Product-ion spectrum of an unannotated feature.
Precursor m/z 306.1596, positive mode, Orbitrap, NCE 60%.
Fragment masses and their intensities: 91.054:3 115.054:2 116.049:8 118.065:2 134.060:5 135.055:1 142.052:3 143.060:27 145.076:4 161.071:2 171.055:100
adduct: [M+H]+
formula: C19H19N3O
smiles: CC(C)c1cccc(NC(=O)c2ccc(-n3cccn3)cc2)c1
